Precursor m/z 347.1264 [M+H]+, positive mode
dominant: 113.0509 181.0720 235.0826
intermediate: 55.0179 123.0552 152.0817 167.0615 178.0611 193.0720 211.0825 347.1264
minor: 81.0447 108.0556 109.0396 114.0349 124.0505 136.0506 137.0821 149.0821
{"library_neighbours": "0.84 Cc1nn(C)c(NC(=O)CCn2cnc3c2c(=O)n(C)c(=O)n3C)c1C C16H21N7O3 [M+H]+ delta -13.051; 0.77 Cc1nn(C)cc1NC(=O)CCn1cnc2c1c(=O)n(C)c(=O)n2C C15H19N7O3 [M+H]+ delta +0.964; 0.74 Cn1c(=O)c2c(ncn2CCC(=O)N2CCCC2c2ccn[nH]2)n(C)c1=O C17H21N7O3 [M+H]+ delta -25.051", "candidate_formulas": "C15H15FN6O3 (+0.5 ppm), C14H22N2O6S (-2.1 ppm), C11H19F4N4O2P (+2.7 ppm), C20H20F2OS (-3.4 ppm), C22H18O4 (-4.0 ppm); 45 CHNOPSFCl formulas within 5 ppm", "formula": "C15H15FN6O3", "fragments": "235.0826 C10H11N4O3+, 181.0720 C7H9N4O2+, 123.0552 C6H7N2O+, 113.0509 C5H6FN2+, 55.0179 C3H3O+", "groups": "amide; pyridine; imidazole; pyrimidine; aryl fluoride", "smiles": "c1nc2c(c(=O)n(C)c(=O)n2C)n1CCC(=O)Nc1ccncc1F", "instrument": "Orbitrap ID-X", "collision_energy": "merged NCE 20/30/60"}
